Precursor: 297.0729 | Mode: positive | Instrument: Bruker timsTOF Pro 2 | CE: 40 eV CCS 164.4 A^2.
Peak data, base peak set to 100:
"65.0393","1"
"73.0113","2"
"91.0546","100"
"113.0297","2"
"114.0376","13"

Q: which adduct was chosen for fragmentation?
[M+H]+
Monoisotopic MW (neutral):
296.0653
PRECURSOR_FORMULA:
C13H17N2O2S2+
Major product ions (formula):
114.0376 C5H8NS+, 91.0546 C7H7+
Can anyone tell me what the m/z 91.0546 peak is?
C7H7+
Mass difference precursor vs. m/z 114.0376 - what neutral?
C8H9NO2S
Substructure-indicative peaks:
91.0546 = benzyl/tropylium
From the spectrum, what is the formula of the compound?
C13H16N2O2S2
IHD?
7
Substructures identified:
sulfonamide; benzene ring; thiazole
Predicted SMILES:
Cc1cnc(CCNS(=O)(=O)Cc2ccccc2)s1
